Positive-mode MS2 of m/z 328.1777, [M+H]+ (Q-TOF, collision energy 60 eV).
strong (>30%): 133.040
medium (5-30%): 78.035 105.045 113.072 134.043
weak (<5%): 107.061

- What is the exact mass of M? 327.1695
- Proposed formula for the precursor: C17H22N5O2+
- What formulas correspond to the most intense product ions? 133.040 C7H5N2O+; 105.045 C6H5N2+; 78.035 C5H4N+
- Calculated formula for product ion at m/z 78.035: C5H4N+
- Precursor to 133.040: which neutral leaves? C10H17N3O
- What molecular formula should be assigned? C17H21N5O2
- Anyone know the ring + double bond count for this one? 10
- Structural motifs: amide, nitrile
- Structure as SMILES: CCc1nnc(CC2CCC(NC(=O)c3ccc(C#N)n3C)C2)o1
